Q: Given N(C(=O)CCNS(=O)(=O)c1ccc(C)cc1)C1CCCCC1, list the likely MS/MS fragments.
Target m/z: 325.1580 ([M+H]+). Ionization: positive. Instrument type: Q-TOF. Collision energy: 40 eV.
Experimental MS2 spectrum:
s [over 30%] | 91.0543 [C7H7+], 155.0168 [C7H7O2S+]
m [5 to 30%] | 83.0857 [C6H11+], 100.1122 [C6H14N+], 139.0216 [C7H7OS+], 157.0126, 184.0431 [C8H10NO2S+]
